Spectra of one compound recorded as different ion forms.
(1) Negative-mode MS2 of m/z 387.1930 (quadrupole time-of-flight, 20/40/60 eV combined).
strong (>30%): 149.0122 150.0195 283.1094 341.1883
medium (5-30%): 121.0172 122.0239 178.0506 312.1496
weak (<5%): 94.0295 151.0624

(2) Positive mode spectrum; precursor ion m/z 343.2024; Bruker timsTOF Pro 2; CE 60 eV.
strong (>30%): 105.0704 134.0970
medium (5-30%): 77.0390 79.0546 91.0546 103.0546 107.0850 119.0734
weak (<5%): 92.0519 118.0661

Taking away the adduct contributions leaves 342.1948 from 387.1930 as [M+HCOO]-; 342.1951 from 343.2024 as [M+H]+.
Q: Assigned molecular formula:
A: C20H26N2O3
Q: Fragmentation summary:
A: from the [M+H]+ precursor, 134.0970 C9H12N+; 105.0704 C8H9+; 103.0546 C8H7+; 91.0546 C7H7+; 77.0390 C6H5+
Q: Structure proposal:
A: CCOc1ccc(NC(=O)CNc2cc(C)ccc2C)cc1OCC
Q: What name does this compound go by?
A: N-(3,4-diethoxyphenyl)-2-[(2,5-dimethylphenyl)amino]acetamide
